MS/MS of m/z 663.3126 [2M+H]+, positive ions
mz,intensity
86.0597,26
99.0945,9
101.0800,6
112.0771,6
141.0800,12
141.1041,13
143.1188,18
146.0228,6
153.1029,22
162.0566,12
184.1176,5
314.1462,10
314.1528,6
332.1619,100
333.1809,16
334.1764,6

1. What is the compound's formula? C17H21N3O4
2. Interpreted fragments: 332.1619 C17H22N3O4+, 153.1029 C8H13N2O+, 86.0597 C4H8NO+
3. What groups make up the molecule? amide; methoxy; tertiary amine; nitrile; benzene ring; piperazine; morpholine
4. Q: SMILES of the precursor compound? COc1cc(C#N)ccc1OCC(=O)N1CCN2CCOCC2C1
5. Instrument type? Bruker timsTOF Pro 2
6. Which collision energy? 60 eV
7. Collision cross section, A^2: 248.4
